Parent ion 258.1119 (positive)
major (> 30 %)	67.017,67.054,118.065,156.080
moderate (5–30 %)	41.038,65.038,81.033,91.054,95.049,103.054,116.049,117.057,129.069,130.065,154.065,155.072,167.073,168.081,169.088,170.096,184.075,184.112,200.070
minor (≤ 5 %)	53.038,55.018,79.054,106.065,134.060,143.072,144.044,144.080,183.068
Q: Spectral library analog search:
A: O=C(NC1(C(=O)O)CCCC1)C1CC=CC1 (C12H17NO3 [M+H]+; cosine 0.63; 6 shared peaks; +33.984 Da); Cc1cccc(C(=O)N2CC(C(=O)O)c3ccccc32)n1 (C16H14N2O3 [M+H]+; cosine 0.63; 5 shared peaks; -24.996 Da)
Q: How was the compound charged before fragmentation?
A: [M+H]+
Q: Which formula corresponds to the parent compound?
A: C15H15NO3
Q: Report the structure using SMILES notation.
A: c12ccccc1C(C(=O)O)CN2C(=O)C1CC12CC2
Q: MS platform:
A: Orbitrap ID-X
Q: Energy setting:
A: NCE 60%
